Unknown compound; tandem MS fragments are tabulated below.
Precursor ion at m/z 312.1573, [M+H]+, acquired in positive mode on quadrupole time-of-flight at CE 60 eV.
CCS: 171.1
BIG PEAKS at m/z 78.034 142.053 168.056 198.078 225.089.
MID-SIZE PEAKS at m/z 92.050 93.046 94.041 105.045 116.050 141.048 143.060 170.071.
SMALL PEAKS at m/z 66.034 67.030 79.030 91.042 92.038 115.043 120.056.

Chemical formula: C15H17N7O. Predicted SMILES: CC(C)NC(=O)CNc1ccc2nnc(-c3ccccn3)n2n1.
